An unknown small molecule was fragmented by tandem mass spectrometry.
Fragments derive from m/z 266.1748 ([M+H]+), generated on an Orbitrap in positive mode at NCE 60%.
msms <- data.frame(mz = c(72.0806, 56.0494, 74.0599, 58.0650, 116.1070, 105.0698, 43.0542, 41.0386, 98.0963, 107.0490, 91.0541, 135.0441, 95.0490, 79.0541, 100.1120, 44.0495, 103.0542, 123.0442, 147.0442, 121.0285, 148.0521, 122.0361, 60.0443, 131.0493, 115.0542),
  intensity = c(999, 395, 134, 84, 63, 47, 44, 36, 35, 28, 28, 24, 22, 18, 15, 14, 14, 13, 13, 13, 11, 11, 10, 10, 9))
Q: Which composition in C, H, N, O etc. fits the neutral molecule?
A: C15H23NO3
Q: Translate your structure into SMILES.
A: C=CCOc1ccccc1OCC(O)CNC(C)C
Q: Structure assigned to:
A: oxprenolol
